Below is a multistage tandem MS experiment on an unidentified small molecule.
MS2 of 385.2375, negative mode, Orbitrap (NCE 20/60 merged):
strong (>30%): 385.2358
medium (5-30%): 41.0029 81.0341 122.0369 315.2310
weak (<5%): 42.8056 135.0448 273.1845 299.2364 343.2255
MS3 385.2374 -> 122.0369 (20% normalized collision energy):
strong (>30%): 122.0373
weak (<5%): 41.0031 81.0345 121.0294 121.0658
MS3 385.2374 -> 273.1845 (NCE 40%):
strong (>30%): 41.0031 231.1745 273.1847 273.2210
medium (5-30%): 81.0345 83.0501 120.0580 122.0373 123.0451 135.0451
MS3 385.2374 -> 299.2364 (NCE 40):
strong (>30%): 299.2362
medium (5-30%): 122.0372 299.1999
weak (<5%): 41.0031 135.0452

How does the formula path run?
C24H33O4- -(C17H27O2)-> C7H6O2-
1. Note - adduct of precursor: [M-H]-
2. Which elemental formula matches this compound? C24H34O4
3. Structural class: Phenols / Benzenediols
4. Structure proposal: Oc1cc(O)cc(CCCCCCCCCCCCc2cc(O)cc(O)c2)c1
